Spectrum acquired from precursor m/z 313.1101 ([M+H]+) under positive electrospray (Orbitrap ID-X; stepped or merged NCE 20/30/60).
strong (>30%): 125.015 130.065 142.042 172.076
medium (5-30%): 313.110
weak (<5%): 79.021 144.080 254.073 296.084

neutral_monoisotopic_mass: 312.1029. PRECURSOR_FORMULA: C18H18ClN2O+. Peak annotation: 172.076 C11H10NO+, 142.042 C7H9ClN+, 130.065 C9H8N+, 125.015 C7H6Cl+. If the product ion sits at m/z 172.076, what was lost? C7H8ClN. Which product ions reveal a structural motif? 125.015 = chlorobenzyl. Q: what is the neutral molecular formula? C18H17ClN2O. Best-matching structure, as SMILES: c12cc[nH]c1cc(CCC(=O)NCc1cccc(Cl)c1)cc2. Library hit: N-[(3-CHLOROPHENYL)METHYL]-3-(1H-INDOL-6-YL)PROPANAMIDE.
